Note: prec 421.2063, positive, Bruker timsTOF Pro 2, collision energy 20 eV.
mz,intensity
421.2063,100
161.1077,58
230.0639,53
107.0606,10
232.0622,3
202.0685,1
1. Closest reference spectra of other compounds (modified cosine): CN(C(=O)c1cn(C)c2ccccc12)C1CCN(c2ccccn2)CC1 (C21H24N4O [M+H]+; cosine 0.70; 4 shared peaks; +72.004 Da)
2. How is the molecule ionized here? [M+H]+
3. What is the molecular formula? C24H28N4OS
4. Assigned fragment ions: 230.0639 C13H12NOS+, 161.1077 C10H13N2+, 107.0606 C6H7N2+
5. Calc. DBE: 13
6. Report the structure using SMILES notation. Cc1ccc(-c2nc(C)c(C(=O)N(C)C3CCN(c4ccccn4)CC3)s2)c(C)c1
7. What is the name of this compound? 2-(2,4-dimethylphenyl)-N,4-dimethyl-N-[1-(pyridin-2-yl)piperidin-4-yl]-1,3-thiazole-5-carboxamide
